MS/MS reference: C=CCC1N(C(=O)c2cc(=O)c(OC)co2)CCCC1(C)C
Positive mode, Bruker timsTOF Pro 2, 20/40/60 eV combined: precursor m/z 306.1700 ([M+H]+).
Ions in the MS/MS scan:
**strong (>30%)** 306.1709 112.1129 263.1518 278.1755
**medium (5-30%)** 137.0606 127.0397 220.1337 246.1489 107.0501 126.0322
Ion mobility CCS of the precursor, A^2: 173.6
